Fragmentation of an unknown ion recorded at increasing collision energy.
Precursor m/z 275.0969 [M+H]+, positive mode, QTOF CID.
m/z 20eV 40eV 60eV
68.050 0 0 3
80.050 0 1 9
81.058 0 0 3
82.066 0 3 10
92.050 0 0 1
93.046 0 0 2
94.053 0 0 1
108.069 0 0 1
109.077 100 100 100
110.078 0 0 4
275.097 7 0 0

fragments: 109.077 C6H9N2+
formula: C13H14N4OS
name: 3-[(1,4-dimethyl-1H-pyrazol-3-yl)methyl]-7-methyl-3H,4H-thieno[3,2-d]pyrimidin-4-one
smiles: Cc1cn(C)nc1Cn1cnc2c(C)csc2c1=O
